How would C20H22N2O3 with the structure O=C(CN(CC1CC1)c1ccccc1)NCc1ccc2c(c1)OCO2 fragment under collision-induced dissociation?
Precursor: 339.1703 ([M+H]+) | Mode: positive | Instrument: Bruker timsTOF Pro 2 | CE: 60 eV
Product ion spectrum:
minor: 91.054 [C7H7+] 118.065 [C8H8N+] 130.065 [C9H8N+]. moderate: 79.054 [C6H7+] 105.034 [C7H5O+] 106.066 [C7H8N+]. major: 77.039 [C6H5+] 135.045 [C8H7O2+].
Collision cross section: 185.8
